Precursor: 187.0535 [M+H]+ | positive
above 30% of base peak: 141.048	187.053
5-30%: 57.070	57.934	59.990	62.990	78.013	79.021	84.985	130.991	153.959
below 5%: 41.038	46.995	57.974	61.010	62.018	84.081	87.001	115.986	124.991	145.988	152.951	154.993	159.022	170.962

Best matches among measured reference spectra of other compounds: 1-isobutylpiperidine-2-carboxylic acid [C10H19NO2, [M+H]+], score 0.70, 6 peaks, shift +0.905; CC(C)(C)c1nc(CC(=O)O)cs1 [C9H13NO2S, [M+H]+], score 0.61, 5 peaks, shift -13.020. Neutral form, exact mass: 186.0463. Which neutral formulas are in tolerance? C7H10N2O2S (-0.4 ppm), C6H12ClFO3 (+1.7 ppm), C5H4F2N6 (-1.8 ppm), C5H12FO4P (+2.7 ppm), C15H6 (-3.9 ppm); 6 CHNOPSFCl formulas within 5 ppm. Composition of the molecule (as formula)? C7H10N2O2S. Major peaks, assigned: 141.048 C6H9N2S+, 130.991 C3H3N2O2S+, 57.070 C4H9+. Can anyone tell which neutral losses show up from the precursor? CH2O2 (formic acid (or H2O + CO)) to 141.048, C4H8 (butene) to 130.991. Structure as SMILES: CC(C)(C)c1nnc(C(=O)O)s1. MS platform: Orbitrap ID-X. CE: merged NCE 20/30/60.
